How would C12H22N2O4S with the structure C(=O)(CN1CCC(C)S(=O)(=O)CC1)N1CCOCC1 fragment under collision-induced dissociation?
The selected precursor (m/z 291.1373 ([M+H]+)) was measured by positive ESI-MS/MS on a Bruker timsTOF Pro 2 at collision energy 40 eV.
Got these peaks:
mass/charge:
96.081, 110.097, 121.033, 132.049, 176.074
Intensity:
52, 29, 136, 45, 999
ion:
C6H10N+, C7H12N+, C4H9O2S+, C5H10NOS+, C7H14NO2S+
